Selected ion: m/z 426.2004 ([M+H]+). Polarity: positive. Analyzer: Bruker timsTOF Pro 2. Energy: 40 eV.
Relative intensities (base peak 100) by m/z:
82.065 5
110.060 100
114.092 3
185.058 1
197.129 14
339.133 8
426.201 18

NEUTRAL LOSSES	C4H9NO (morpholine) to 339.133
FORMULA	C21H26F3N3O3
SMILES	O=C1CC(NC(=O)C2(c3cccc(C(F)(F)F)c3)CC2)CN1CCN1CCOCC1
